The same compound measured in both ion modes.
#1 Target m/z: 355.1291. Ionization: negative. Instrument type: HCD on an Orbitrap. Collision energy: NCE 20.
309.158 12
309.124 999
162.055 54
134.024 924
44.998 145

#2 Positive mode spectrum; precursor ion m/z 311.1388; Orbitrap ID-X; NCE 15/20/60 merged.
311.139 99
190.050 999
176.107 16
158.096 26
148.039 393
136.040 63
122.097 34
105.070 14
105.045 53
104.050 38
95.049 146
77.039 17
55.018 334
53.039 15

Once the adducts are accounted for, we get 310.1309 from 355.1291 as [M+HCOO]-; 310.1315 from 311.1388 as [M+H]+.
Question: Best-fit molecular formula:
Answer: C18H18N2O3
Question: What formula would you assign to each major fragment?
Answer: from the [M+HCOO]- precursor, 309.124 C18H17N2O3-, 162.055 C9H8NO2-, 134.024 C7H4NO2-
Question: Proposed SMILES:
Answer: C(Cn1c(=O)oc2ccccc21)C(=O)Nc1cc(C)cc(C)c1
